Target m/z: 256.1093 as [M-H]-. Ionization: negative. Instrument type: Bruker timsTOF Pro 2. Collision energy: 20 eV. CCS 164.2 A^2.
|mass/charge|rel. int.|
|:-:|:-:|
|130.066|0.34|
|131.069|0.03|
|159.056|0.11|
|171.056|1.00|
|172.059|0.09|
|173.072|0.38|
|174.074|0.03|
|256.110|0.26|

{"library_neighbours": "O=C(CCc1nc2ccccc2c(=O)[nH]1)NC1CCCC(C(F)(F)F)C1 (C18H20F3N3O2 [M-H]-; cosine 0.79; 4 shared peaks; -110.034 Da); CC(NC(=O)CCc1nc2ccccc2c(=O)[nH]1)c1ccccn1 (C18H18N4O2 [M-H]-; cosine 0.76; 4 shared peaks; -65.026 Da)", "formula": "C14H15N3O2", "fragments": "173.072 C10H9N2O-; 171.056 C10H7N2O-; 159.056 C9H7N2O-; 130.066 C9H8N-", "rdbe": "9", "smiles": "NC(=O)c1cn(CC(=O)NC2CC2)c2ccccc12"}
